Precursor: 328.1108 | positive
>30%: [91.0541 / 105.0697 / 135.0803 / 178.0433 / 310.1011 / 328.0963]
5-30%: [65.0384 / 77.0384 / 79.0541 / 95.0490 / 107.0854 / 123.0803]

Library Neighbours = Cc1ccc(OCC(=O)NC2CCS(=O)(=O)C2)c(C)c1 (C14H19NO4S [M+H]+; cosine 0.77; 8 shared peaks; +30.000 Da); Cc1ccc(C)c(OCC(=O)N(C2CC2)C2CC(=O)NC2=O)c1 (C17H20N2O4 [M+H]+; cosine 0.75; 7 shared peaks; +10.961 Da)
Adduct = [M+H]+
Candidate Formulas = C15H19FNO4P (-0.2 ppm), C17H17N3O2S (-1.9 ppm), C12H17F4N3OS (+2.1 ppm), C8H19FN7O2PS (-2.2 ppm), C10H19F5NO3P (+3.8 ppm); 31 CHNOPSFCl formulas within 5 ppm
Formula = C17H17N3O2S
Precursor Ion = C17H18N3O2S+
Fragments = 310.1011 C17H16N3OS+; 178.0433 C8H8N3S+; 135.0803 C9H11O+
Diagnostic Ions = 77.0384 = phenyl
Groups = amide; benzene ring
Name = 2-(3,5-dimethylphenoxy)-N-(5-methyl-2,1,3-benzothiadiazol-4-yl)acetamide
Smiles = N(C(=O)COc1cc(C)cc(C)c1)c1c(C)ccc2nsnc12
Instrument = Orbitrap ID-X, MSn scans merged into one pseudo-MS2
Collision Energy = stepped or merged NCE 20/30/40/60
